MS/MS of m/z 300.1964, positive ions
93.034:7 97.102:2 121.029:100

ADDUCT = [M+H-NH3]+
FORMULA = C19H28N2O2
RDBE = 7
SMILES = NC(CNC(=O)c1ccc(OCC2CCCCC2)cc1)C1CC1
NAME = N-(2-amino-2-cyclopropylethyl)-4-(cyclohexylmethoxy)benzamide
INSTRUMENT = Bruker timsTOF Pro 2
COLLISION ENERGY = 40 eV
CCS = 184.6
